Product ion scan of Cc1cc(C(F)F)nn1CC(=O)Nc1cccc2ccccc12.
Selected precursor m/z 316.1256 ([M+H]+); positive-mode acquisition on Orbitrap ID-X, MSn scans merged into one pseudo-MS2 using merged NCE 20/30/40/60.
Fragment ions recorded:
<pre>
316.1255/57 C17H16F2N3O+
298.1152/13 C17H14F2N3+
166.0651/27 C12H8N+
156.0806/39 C11H10N+
145.0571/100 C6H7F2N2+
140.0494/12 C10H6N+
129.0697/13 C10H9+
128.0619/16
116.0306/9 C5H4F2N+
98.0399/9 C5H5FN+
97.0447/13
95.0603/16 C5H7N2+
77.0196/9
71.0291/16
68.0494/8
66.0338/11 C4H4N+
57.0135/7
54.0338/14
51.0229/11
51.0041/15 CHF2+
</pre>
